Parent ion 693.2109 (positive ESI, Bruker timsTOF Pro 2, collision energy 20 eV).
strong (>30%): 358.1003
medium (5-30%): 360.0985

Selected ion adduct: [2M+Na]+
So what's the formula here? C16H18FN3O2S
